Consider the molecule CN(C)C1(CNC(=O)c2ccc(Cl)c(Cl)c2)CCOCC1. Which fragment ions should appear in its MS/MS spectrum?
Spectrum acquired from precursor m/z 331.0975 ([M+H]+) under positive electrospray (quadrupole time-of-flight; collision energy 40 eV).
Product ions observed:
97.0658 21
144.9613 7
172.9560 100
189.9830 2
Collision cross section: 178.2
